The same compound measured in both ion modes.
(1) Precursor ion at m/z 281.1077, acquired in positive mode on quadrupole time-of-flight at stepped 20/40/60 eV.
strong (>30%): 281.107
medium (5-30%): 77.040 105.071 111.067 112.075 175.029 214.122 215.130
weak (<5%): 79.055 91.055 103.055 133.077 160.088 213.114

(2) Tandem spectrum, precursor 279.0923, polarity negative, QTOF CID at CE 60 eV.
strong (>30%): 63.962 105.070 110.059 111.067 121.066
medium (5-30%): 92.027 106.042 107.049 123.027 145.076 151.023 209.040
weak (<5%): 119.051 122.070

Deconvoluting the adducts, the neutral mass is 280.1004 from 281.1077 as [M+H]+; 280.0996 from 279.0923 as [M-H]-.
formula	C12H16N4O2S
fragments	from the [M+H]+ precursor, 111.067 C4H7N4+; 105.071 C8H9+; 103.055 C8H7+; 77.040 C6H5+
smiles	CCc1n[nH]c(NS(=O)(=O)c2cc(C)ccc2C)n1
